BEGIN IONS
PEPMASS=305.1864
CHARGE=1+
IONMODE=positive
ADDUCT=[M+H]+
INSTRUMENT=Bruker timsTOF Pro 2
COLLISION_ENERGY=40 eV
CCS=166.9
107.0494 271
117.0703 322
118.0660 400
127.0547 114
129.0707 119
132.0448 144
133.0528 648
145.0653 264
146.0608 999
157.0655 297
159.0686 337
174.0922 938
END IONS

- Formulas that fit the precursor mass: C17H24N2O3 (+1.4 ppm), C14H25FN2O4 (-2.3 ppm), C16H29ClO3 (-4.6 ppm), C17H24F4 (-7.5 ppm); 15 CHNOPSFCl formulas within 10 ppm
- State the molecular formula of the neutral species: C17H24N2O3
- Which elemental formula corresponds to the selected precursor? C17H25N2O3+
- What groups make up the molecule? alcohol, methoxy, tertiary amine, nitrile, benzene ring, pyrrolidine
- Structure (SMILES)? COC1CC(CO)N(Cc2cccc(OCCCC#N)c2)C1
